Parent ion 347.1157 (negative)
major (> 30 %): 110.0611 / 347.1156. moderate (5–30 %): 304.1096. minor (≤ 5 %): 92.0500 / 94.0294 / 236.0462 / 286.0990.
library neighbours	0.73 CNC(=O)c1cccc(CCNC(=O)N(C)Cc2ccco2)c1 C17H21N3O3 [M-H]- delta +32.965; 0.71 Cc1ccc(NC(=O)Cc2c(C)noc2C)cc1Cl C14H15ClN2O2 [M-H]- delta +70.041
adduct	[M-H]-
candidate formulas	C19H16N4O3 (+2.1 ppm), C13H17N8O2P (+5.1 ppm), C10H22ClFN4O6 (+5.1 ppm), C11H27Cl2N4O2P (-5.4 ppm), C14H22FN2O5P (-5.9 ppm); 88 CHNOPSFCl formulas within 10 ppm
formula	C19H16N4O3
fragments	304.1096 C18H14N3O2-; 110.0611 C6H8NO-
smiles	CN(Cc1ccco1)C(=O)Nc1ccc(Oc2cccc(C#N)c2)nc1
instrument	Bruker timsTOF Pro 2
collision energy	20 eV
ccs	192.3
